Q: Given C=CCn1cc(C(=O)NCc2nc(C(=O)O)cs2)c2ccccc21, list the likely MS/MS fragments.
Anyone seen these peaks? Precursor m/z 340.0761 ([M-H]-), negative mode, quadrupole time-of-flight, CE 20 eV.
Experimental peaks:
112.0103: 8 (C4H4N2S-)
124.0092: 3
214.0197: 2
223.0872: 9
254.0395: 4 (C13H8N3OS-)
255.0465: 2
296.0873: 100 (C16H14N3OS-)
340.0766: 6 (C17H14N3O3S-)
